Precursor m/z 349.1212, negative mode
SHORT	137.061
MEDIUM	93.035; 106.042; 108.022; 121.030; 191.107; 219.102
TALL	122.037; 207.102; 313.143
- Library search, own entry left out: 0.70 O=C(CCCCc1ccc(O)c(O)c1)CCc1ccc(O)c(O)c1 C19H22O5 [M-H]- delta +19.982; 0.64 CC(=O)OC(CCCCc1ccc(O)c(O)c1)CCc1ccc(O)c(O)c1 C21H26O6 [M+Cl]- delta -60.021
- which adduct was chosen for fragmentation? [M+Cl]-
- What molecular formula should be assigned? C19H22O4
- Suggested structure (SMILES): O=C(CCCCc1ccc(O)cc1)CCc1ccc(O)c(O)c1
- Which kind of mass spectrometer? Orbitrap ID-X, MSn scans merged into one pseudo-MS2
- CE: NCE 15/20/40/60 merged
